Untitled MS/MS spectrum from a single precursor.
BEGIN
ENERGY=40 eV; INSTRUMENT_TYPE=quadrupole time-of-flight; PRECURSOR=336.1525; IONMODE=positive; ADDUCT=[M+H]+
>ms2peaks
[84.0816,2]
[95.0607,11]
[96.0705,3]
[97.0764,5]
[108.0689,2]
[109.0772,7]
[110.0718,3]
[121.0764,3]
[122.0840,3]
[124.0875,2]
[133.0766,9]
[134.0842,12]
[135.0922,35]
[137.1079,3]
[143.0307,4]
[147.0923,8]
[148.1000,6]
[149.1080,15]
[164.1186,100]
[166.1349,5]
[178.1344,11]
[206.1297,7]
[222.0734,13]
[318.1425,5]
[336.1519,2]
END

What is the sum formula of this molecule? C17H19F2N3O2. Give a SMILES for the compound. Cc1cc(C2CCCN(C(=O)COc3ccc(F)c(F)c3)C2)[nH]n1.
